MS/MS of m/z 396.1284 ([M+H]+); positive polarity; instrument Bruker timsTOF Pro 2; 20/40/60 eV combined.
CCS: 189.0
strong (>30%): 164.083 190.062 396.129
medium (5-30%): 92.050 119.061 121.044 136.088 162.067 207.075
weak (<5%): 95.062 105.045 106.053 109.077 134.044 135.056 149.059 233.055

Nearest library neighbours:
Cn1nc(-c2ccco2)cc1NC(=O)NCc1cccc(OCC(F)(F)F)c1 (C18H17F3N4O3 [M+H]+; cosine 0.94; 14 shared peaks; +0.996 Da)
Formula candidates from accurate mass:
C24H23Cl2N (+0.9 ppm), C17H16F3N5O3 (+1.5 ppm), C11H26NO12P (+4.7 ppm); 140 CHNOPSFCl formulas within 10 ppm
What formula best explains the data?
C17H16F3N5O3
What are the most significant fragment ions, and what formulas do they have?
233.055 C9H8F3N2O2+, 207.075 C8H10F3N2O+
Propose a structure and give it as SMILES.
C(F)(F)(F)COc1ccc(CNC(=O)Nc2cc(-c3ccco3)nn2C)cn1
